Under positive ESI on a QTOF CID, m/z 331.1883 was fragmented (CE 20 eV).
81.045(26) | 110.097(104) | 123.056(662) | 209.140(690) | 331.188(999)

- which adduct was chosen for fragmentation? [M+H]+
- Molecular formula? C16H22N6O2
- Which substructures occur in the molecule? amide, pyrrolidine, imidazole
- Best-matching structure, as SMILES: Cn1c(C2C(C3CC3)CCN2C(=O)CCc2c[nH]cn2)n[nH]c1=O
- Molecule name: 3-{3-cyclopropyl-1-[3-(1H-imidazol-4-yl)propanoyl]pyrrolidin-2-yl}-4-methyl-4,5-dihydro-1H-1,2,4-triazol-5-one
